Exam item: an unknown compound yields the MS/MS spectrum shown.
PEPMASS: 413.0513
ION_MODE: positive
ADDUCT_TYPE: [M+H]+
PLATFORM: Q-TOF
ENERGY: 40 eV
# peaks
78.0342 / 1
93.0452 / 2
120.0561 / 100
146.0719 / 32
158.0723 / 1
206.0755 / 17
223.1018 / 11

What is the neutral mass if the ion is [M+H]+? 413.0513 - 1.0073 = 412.0440 Da.
289 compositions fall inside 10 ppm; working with C16H17ClN4O3S2 (+2.3 ppm; RDBE 10).
The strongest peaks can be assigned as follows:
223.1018 C10H15N4S+, loss of C6H3ClO3S
206.0755 C10H12N3S+, loss of C6H6ClNO3S
146.0719 C8H8N3+, loss of C8H10ClNO3S2
120.0561 C6H6N3+, loss of C10H12ClNO3S2
Annotation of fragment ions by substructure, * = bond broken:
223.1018 *NC(CCSC)c1nnc2ccccn12
206.0755 *C(CCSC)c1nnc2ccccn12
146.0719 *CC(*)c1nnc2ccccn12
120.0561 *c1nnc2ccccn12
Everything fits 3-chloro-2-hydroxy-N-[3-(methylsulfanyl)-1-{[1,2,4]triazolo[4,3-a]pyridin-3-yl}propyl]benzene-1-sulfonamide, C16H17ClN4O3S2, SMILES CSCCC(NS(=O)(=O)c1cccc(Cl)c1O)c1nnc2ccccn12.
